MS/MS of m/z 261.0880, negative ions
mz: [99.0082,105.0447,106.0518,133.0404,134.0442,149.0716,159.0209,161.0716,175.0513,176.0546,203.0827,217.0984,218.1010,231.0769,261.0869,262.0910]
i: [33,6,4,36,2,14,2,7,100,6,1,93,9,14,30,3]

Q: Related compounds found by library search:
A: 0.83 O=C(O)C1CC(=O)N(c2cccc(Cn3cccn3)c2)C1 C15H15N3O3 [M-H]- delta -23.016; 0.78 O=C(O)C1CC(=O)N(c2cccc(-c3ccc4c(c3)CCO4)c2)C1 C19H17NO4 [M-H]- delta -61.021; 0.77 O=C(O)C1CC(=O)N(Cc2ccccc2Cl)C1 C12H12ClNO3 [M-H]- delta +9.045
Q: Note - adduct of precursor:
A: [M-H]-
Q: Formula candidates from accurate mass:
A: C13H14N2O4 (-0.3 ppm), C11H19O5P (-6.6 ppm), C12H19ClO4 (-7.3 ppm), C11H19FN2S2 (-8.0 ppm); 22 CHNOPSFCl formulas within 10 ppm
Q: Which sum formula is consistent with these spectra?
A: C13H14N2O4
Q: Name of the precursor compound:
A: 1-(4-acetamidophenyl)-5-oxopyrrolidine-3-carboxylic acid
Q: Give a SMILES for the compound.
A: CC(=O)Nc1ccc(N2CC(C(=O)O)CC2=O)cc1
Q: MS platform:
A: Bruker timsTOF Pro 2
Q: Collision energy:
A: stepped 20/40/60 eV
Q: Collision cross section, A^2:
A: 189.9
